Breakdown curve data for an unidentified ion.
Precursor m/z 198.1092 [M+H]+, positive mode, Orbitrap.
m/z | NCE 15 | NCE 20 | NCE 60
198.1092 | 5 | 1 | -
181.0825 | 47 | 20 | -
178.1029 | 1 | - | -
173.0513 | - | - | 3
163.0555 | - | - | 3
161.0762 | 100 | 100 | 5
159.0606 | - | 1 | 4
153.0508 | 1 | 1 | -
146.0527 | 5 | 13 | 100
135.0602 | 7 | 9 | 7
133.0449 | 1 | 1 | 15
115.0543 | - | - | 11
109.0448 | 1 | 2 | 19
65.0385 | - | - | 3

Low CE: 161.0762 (C11H10F+) most intense. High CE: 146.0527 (C10H7F+) most intense.
- Fragmentation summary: 181.0825 C11H11F2+, 161.0762 C11H10F+, 146.0527 C10H7F+, 109.0448 C7H6F+
- So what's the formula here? C11H13F2N
- What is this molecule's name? Mofegiline
- Give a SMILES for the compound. NCC(=CF)CCc1ccc(F)cc1
